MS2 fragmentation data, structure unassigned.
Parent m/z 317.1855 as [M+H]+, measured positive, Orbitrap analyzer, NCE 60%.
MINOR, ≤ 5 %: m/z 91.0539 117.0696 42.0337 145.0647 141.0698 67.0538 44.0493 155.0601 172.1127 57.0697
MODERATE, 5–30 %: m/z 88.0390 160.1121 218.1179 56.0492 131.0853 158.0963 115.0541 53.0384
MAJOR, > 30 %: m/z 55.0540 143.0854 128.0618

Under [M+H]+, neutral M equals 317.1855 - 1.0073 = 316.1782 Da.
Entry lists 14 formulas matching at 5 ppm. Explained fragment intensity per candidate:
C8H22F2N8O3 -0.2 ppm, 77%
C18H24N2O3 -1.5 ppm, 100%
C9H26FN6O3P -1.8 ppm, 82%
Fragment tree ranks C18H24N2O3 first (-1.5 ppm, RDBE 8).
Main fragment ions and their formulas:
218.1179 C13H16NO2+, loss of C5H9NO
160.1121 C11H14N+, loss of C7H11NO3
143.0854 C11H11+, loss of C7H14N2O3
128.0618 C10H8+, loss of C8H17N2O3
88.0390 C3H6NO2+, loss of C15H19NO
56.0492 C3H6N+, loss of C15H19NO3
55.0540 C4H7+, loss of C14H18N2O3
Bond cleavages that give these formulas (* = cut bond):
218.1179 *OCC(=O)N1CCC(*)(c2ccccc2)CC1
160.1121 *N1CCC(*)(c2ccccc2)CC1
55.0540 *CC1CC1
All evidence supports C18H24N2O3 with the connectivity c1ccccc1C1(C(N)=O)CCN(C(=O)COCC2CC2)CC1.
